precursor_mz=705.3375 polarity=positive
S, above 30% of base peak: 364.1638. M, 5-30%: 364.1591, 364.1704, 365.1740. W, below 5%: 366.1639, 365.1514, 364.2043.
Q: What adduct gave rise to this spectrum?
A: [2M+Na]+
Q: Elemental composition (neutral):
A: C19H23N3O3
Q: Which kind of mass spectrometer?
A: Bruker timsTOF Pro 2
Q: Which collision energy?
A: 40 eV
Q: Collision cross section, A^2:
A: 255.6
